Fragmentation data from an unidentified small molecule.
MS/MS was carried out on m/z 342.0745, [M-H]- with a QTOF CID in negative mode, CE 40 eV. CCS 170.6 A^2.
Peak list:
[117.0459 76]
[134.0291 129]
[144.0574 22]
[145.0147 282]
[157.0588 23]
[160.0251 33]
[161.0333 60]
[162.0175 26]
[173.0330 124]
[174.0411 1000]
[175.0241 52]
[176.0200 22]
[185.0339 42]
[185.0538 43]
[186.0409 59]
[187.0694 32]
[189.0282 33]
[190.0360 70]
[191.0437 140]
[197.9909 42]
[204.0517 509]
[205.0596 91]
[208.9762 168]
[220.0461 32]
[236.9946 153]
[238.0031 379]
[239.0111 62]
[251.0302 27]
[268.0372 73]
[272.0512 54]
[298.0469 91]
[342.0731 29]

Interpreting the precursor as [M-H]- gives M = 342.0745 + 1.0073, i.e. 343.0818 Da.
formula_candidates=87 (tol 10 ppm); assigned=C11H16F3N3O4S; error=+1.2 ppm; rdbe=4
Main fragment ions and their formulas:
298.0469 C9H11F3N3O3S-, loss of C2H4O
268.0372 C8H9F3N3O2S-, loss of C3H6O2 (methyl acetate or propionic acid)
239.0111 C7H6F3N2O2S-, loss of C4H9NO2
238.0031 C7H5F3N2O2S-, loss of C4H10NO2
236.9946 C7H4F3N2O2S-, loss of C4H11NO2
208.9762 C6H2F3NO2S-, loss of C5H13N2O2
205.0596 C8H8F3N2O-, loss of C3H7NO3S
173.0330 C7H4F3N2-, loss of C4H11NO4S
117.0459 C7H5N2-, loss of C4H10F3NO4S
Parts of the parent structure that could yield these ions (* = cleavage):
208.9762 *c1ncc(S(*)(=O)=O)cc1C(F)(F)F
205.0596 *c1cnc(NCCO)c(C(F)(F)F)c1
173.0330 *CNc1ncc(*)cc1C(F)(F)F
The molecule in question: N-(2-hydroxyethyl)-6-[(2-hydroxyethyl)amino]-N-methyl-5-(trifluoromethyl)pyridine-3-sulfonamide (C11H16F3N3O4S), SMILES CN(CCO)S(=O)(=O)c1cnc(NCCO)c(C(F)(F)F)c1.
